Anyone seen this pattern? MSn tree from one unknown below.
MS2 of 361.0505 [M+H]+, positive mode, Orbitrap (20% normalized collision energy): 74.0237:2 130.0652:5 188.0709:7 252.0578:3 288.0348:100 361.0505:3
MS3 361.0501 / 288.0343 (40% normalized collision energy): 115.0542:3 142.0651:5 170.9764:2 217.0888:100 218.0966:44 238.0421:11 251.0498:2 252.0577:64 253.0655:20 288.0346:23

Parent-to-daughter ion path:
C18H15Cl2N2O2+, minus C2H3NO2 gives C16H12Cl2N+
1. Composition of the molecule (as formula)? C18H14Cl2N2O2
2. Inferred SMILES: O=C(O)C1Cc2c([nH]c3ccccc23)C(c2ccc(Cl)cc2Cl)N1
3. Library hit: GNF-Pf-4188
